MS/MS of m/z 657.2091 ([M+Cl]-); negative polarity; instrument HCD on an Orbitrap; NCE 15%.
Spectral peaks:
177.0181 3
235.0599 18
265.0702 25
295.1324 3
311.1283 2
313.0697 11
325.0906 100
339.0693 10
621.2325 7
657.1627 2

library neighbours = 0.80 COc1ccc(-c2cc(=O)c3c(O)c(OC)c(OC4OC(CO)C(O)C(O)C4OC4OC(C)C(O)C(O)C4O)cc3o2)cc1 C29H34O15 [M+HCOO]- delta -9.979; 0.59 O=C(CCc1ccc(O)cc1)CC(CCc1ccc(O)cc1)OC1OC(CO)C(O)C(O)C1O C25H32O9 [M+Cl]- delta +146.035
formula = C34H38O11
precursor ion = C34H38ClO11-
fragments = 325.0906 C15H17O8-, 265.0702 C13H13O6-, 235.0599 C12H11O5-
class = Linear diarylheptanoids
smiles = O=C(CCc1ccc(O)cc1)CC(CCc1ccc(O)cc1)OC1OC(COC(=O)C=Cc2ccc(O)cc2)C(O)C(O)C1O
